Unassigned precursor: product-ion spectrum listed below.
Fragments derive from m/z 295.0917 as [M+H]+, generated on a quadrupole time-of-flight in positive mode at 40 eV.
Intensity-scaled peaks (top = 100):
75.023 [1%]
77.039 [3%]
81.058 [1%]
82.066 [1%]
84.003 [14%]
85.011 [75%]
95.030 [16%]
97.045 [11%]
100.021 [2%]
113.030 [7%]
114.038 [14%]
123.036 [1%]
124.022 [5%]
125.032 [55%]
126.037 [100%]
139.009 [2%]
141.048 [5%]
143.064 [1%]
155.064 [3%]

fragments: 126.037 C6H8NS+, 124.022 C6H6NS+, 114.038 C5H8NS+, 97.045 C6H6F+, 95.030 C6H4F+
formula: C14H15FN2O2S
rdbe: 8
smiles: Cc1nc(CCNC(=O)COc2ccc(F)cc2)cs1
